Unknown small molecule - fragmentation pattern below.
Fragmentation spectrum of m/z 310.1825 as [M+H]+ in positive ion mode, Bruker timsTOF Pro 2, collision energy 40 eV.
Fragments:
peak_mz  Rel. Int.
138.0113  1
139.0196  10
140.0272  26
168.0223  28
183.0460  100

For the [M+H]+ case the neutral comes to 310.1825 - 1.0073 = 309.1752 Da.
Taking C17H24FNO3 from the 18 candidates at 10 ppm (+3.9 ppm error, RDBE 6).
Which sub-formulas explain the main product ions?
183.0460 C9H8FO3+, loss of C8H17N
140.0272 C7H5FO2+, loss of C10H20NO
139.0196 C7H4FO2+, loss of C10H21NO
Possible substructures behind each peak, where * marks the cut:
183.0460 *C(=O)c1c(F)ccc(OC)c1OC
Which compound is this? 4-ethyl-1-(6-fluoro-2,3-dimethoxybenzoyl)azepane, C17H24FNO3, SMILES CCC1CCCN(C(=O)c2c(F)ccc(OC)c2OC)CC1.
